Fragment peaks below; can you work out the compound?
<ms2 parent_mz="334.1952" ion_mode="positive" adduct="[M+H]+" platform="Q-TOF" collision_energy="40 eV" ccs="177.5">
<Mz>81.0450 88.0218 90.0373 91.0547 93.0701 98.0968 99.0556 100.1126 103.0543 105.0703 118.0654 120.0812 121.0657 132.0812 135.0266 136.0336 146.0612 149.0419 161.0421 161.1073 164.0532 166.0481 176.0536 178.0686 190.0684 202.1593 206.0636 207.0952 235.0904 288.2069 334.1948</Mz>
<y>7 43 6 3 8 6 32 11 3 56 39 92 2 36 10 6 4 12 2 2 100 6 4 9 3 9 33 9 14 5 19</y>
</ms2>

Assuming [M+H]+, subtracting the adduct gives 334.1952 - 1.0073 = 333.1879 Da for the neutral.
A 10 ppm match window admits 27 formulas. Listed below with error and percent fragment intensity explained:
C18H27N3OS +1.3 ppm, 98%
C10H23N9O4 +1.9 ppm, 73%
C11H24FN9S +6.0 ppm, 83%
C18H24FN3O2 +8.0 ppm, 54%
C18H27N3OS was retained as the molecular formula: +1.3 ppm, RDBE 7, best fragment agreement.
My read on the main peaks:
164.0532 C9H10NS+, loss of C9H18N2O
120.0812 C8H10N+, loss of C10H18N2OS
118.0654 C8H8N+, loss of C10H20N2OS
105.0703 C8H9+, loss of C10H19N3OS
88.0218 C3H6NS+, loss of C15H22N2O
The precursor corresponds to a C18H27N3OS species with structure c1ccc(CNC(=O)C2CSCN2)c(CN2CCCCC2C)c1.
